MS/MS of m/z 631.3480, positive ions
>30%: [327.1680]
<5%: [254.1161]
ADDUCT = [2M+Na]+
FORMULA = C17H24N2O3
PRECURSOR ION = C34H48N4NaO6+
SMILES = C1CCN(C(=O)c2cccc(C)c2C)CC1(O)CC(=O)NC
NAME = 2-[1-(2,3-dimethylbenzoyl)-3-hydroxypiperidin-3-yl]-N-methylacetamide
INSTRUMENT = Bruker timsTOF Pro 2
COLLISION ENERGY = 40 eV
CCS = 245.7
